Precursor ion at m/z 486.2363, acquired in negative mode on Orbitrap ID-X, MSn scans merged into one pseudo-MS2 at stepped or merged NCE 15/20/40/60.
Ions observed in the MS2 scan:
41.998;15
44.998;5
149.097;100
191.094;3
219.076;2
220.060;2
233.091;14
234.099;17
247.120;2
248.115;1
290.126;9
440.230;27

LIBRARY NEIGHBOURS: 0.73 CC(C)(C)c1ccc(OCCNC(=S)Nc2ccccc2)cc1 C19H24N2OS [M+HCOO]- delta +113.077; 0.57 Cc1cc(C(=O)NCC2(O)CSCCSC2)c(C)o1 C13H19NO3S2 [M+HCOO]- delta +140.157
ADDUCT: [M+HCOO]-
NEUTRAL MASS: 441.2376
FORMULA: C23H31N5O4
SMILES: c1(C(C)C)ccc(C)cc1OCC(O)Cn1c(N2CCCC2)nc2c1c(=O)[nH]c(=O)n2C
